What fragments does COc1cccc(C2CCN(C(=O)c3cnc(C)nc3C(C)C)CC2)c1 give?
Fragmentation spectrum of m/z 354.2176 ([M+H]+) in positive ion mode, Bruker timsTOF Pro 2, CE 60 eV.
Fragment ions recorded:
>30%	77.039 [C6H5+],79.055 [C6H7+],81.058 [C5H7N+],94.066 [C6H8N+],96.082 [C6H10N+]
5-30%	80.050 [C5H6N+],122.062
Collision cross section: 195.8
